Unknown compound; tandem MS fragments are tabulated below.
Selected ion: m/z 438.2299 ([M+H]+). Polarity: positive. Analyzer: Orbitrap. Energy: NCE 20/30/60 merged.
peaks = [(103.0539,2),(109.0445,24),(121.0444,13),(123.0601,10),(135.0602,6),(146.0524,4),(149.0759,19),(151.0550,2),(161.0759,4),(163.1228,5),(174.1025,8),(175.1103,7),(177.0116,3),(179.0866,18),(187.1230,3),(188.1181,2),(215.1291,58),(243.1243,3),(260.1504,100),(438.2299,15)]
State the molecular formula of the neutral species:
C24H28FN5O2
SMILES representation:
Cc1cc(C)nc(-n2nc(C)c(CC(=O)NC3(c4ccc(F)cc4)CCOCC3)c2C)n1
